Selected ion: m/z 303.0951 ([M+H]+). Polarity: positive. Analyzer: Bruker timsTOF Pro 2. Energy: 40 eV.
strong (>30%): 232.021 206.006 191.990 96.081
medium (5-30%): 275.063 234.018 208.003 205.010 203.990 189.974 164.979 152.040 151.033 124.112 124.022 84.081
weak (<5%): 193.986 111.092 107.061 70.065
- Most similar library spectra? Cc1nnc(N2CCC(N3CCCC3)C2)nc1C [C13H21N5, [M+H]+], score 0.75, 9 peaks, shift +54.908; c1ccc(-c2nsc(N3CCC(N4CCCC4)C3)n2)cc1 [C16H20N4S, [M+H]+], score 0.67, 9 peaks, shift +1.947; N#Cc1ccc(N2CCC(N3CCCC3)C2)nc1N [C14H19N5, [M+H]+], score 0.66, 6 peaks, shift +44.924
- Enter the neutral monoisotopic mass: 302.0871
- Formula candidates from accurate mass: C19H14N2S (+0.2 ppm), C11H18N4O2S2 (+2.3 ppm), C11H13ClF2N6 (+6.6 ppm), C15H14N2O5 (-8.1 ppm), C7H16ClFN6O4 (-9.1 ppm); 53 CHNOPSFCl formulas within 10 ppm
- Which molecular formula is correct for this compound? C11H18N4O2S2
- Major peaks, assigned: 275.063 C9H15N4O2S2+, 232.021 C7H10N3O2S2+, 206.006 C5H8N3O2S2+, 203.990 C5H6N3O2S2+, 191.990 C4H6N3O2S2+, 189.974 C4H4N3O2S2+, 124.112 C8H14N+, 96.081 C6H10N+
- Detected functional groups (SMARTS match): tertiary amine; sulfonamide; pyrrolidine; thiazole
- Structure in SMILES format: NS(=O)(=O)c1cnc(N2CCC(N3CCCC3)C2)s1
